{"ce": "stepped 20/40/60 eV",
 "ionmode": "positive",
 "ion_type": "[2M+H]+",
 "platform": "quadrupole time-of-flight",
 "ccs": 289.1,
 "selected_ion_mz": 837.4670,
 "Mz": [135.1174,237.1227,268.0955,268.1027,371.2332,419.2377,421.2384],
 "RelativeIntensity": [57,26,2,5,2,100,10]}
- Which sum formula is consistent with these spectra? C23H34N2O3S
- Predicted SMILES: CSCCC(C(=O)NC12CC3CC(CC(C3)C1)C2)N1C(=O)C2CCCCC2C1=O
